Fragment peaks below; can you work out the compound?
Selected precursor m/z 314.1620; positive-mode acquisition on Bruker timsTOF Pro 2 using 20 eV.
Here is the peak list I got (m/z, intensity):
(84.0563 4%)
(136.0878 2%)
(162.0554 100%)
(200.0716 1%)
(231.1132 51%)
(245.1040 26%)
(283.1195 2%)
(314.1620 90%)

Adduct [M+H]+ -> M = 314.1620 - 1.0073 = 313.1547 Da
Elemental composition C16H19N5O2 (+2.7 ppm, RDBE 10), picked from 27 formulas within 10 ppm.
What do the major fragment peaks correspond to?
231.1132 C13H15N2O2+, loss of C3H5N3
162.0554 C9H8NO2+, loss of C7H12N4
84.0563 C3H6N3+, loss of C13H14N2O2
The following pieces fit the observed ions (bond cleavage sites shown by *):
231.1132 *C1CCCN1C(=O)c1cccc(C(=O)NC)c1
162.0554 *C(=O)c1cccc(C(=O)NC)c1
84.0563 *c1nncn1C
Formula C16H19N5O2 - structure CNC(=O)c1cccc(C(=O)N2CCCC2c2nncn2C)c1.
